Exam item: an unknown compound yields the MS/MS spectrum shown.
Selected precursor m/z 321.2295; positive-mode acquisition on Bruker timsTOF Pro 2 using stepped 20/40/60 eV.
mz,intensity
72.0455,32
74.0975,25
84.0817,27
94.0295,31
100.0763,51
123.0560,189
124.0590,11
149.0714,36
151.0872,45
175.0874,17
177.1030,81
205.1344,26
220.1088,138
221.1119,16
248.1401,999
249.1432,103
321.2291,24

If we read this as [M+H]+, the neutral should be 321.2295 - 1.0073 = 320.2222 Da.
Note: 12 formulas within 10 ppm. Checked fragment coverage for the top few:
C10H28N10S +1.0 ppm, 64%
C17H28N4O2 +3.1 ppm, 90%
C12H29ClN8 +5.8 ppm, 87%
C10H25FN10O +7.9 ppm, 6%
Spectrum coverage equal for C17H28N4O2 and C12H29ClN8. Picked C17H28N4O2, +3.1 ppm, RDBE 6.
Fragments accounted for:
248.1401 C13H18N3O2+, loss of diethylamine (C4H11N)
220.1088 C11H14N3O2+, loss of C6H15N
177.1030 C10H13N2O+, loss of C7H16N2O
151.0872 C8H11N2O+, loss of C9H18N2O
149.0714 C8H9N2O+, loss of C9H20N2O
123.0560 C6H7N2O+, loss of C11H22N2O
100.0763 C5H10NO+, loss of C12H19N3O
The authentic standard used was 1-[1-(6-ethoxypyridin-2-yl)piperidin-4-yl]-3,3-diethylurea, C17H28N4O2, SMILES CCOc1cccc(N2CCC(NC(=O)N(CC)CC)CC2)n1.
